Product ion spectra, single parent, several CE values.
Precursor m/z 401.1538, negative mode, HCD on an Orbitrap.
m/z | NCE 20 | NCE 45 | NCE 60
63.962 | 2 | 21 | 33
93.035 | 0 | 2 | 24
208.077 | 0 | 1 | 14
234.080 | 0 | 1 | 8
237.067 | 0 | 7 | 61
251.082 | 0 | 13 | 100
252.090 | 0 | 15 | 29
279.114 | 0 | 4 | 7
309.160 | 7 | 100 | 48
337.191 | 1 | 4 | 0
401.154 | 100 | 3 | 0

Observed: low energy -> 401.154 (C21H25N2O4S-) base peak; high energy -> 251.082 (C15H11N2O2-) base peak.
Question: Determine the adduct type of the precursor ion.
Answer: [M-H]-
Question: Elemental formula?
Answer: C21H26N2O4S
Question: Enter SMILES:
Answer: c1cc(OCCCC)ccc1C(=O)Nc1cc(N2CCCS2(=O)=O)ccc1C
